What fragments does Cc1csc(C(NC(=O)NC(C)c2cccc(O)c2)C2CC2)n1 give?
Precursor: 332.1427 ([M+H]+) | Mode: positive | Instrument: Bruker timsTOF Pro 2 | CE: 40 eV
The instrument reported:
# tall
150.038 [C8H8NS+]	152.053 [C8H10NS+]
# medium
137.030 [C7H7NS+]
# short
112.023 [C5H6NS+]	121.065 [C8H9O+]
CCS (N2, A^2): 176.0
